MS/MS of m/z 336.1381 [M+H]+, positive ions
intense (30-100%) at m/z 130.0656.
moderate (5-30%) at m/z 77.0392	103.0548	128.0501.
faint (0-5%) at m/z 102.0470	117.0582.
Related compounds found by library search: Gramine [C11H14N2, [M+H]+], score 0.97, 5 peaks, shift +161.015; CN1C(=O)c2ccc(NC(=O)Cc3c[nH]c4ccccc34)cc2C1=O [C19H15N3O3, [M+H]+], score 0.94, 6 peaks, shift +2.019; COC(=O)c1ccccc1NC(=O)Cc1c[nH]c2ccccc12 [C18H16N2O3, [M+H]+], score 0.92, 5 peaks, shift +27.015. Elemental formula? C16H21N3O3S. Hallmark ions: 77.0392 = phenyl. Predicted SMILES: CCS(=O)(=O)N1CCN(C(=O)Cn2ccc3ccccc32)CC1. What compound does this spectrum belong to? 1-[4-(ethanesulfonyl)piperazin-1-yl]-2-(1H-indol-1-yl)ethan-1-one. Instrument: Bruker timsTOF Pro 2. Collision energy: 60 eV. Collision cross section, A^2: 173.0.
